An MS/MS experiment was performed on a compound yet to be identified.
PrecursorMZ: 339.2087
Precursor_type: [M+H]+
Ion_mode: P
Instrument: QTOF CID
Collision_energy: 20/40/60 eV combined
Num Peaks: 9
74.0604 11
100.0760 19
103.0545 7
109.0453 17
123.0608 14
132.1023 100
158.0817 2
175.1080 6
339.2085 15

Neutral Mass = 338.2006
Formula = C18H27FN2O3
Groups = methoxy, urea, benzene ring, morpholine, aryl fluoride
Smiles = COCC1CN(C(=O)NC(c2cccc(F)c2)C(C)(C)C)CCO1
